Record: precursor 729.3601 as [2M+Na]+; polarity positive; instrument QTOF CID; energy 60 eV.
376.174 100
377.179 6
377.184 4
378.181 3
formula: C19H23N5O2
